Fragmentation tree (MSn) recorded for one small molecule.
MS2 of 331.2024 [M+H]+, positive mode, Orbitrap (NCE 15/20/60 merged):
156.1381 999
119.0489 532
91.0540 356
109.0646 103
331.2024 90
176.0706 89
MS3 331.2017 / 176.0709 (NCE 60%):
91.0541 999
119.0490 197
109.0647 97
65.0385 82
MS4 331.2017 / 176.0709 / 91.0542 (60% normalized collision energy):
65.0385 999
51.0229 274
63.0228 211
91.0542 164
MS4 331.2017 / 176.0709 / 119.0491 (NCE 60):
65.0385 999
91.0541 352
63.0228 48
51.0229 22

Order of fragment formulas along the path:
C19H27N2O3+, minus C9H17NO gives C10H10NO2+, minus C3H3NO2 gives C7H7+
C19H27N2O3+, minus C9H17NO gives C10H10NO2+, minus C2H3NO gives C8H7O+
- Assigned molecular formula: C19H26N2O3
- Structure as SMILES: Cc1ccccc1C(=O)NCC(=O)N1CCC(C2CCOCC2)C1
